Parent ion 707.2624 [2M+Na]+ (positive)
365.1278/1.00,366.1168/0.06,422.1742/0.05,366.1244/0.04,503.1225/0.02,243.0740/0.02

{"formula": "C22H18N2O2", "instrument": "Bruker timsTOF Pro 2", "collision_energy": "60 eV", "ccs": "247.2"}
